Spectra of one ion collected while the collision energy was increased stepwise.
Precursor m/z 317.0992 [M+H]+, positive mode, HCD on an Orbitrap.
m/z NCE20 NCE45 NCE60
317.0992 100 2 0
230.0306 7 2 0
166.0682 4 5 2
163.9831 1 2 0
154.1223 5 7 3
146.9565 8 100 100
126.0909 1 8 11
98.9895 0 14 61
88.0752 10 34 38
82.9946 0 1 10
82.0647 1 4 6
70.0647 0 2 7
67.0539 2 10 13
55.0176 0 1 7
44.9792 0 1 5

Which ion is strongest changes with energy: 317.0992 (C13H21N2O3S2+) at the low end, 146.9565 (C4H3O2S2+) at the high end.
{"fragments": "146.9565 C4H3O2S2+; 126.0909 C7H12NO+; 88.0752 C4H10NO+; 67.0539 C5H7+", "formula": "C13H20N2O3S2", "smiles": "O=S(=O)(NCC1(N2CCOCC2)CCC1)c1cccs1"}
